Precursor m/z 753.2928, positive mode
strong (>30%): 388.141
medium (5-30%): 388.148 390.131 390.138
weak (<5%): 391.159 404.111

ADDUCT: [2M+Na]+
FORMULA: C18H24ClN3O3
PRECURSOR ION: C36H48Cl2N6NaO6+
RDBE: 8
INSTRUMENT: Bruker timsTOF Pro 2
COLLISION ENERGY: 20 eV
CCS: 266.9
